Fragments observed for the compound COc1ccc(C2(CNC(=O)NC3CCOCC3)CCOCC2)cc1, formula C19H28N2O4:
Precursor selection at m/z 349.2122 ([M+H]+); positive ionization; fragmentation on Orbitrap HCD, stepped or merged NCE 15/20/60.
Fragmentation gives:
mz, rel. int., assignment
67.054, 13, C5H7+
85.065, 13, C5H9O+
102.091, 100, C5H12NO+
121.065, 26, C8H9O+
144.057, 17, C10H8O+
159.080, 19, C11H11O+
161.096, 7, C11H13O+
172.088, 7, C12H12O+
187.112, 11, C13H15O+
205.122, 22, C13H17O2+
222.149, 7, C13H20NO2+
349.212, 30, C19H29N2O4+
